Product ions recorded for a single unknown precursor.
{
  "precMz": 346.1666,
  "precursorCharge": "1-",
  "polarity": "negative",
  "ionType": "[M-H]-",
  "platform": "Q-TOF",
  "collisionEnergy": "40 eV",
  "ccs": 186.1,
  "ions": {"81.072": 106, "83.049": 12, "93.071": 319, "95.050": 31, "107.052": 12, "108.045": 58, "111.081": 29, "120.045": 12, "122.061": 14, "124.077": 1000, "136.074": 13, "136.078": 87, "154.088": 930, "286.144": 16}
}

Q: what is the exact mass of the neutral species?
347.1733
Fragment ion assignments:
154.088 C8H12NO2-; 136.078 C8H10NO-; 124.077 C7H10NO-; 93.071 C7H9-; 81.072 C6H9-
Predicted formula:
C19H25NO5
Ring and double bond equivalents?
8
What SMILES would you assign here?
c1cc(OC)cc(C(C)(CC(=O)O)NC(=O)C2CC23CCOCC3)c1
